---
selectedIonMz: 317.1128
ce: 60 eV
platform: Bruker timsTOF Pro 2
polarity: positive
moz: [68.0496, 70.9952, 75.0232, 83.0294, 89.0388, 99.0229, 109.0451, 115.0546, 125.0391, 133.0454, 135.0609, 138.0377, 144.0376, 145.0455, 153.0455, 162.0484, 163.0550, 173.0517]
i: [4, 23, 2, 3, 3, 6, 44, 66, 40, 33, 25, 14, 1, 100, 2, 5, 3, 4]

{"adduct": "[M+H]+", "neutral_mass": "316.1046", "formula": "C17H17FN2OS", "diagnostic_ions": "109.0451 = fluorobenzyl", "rdbe": "10", "groups": "amide, benzene ring, thiazole, aryl fluoride", "smiles": "O=C(NCc1csc(C2CC2)n1)C1CC1c1ccccc1F"}
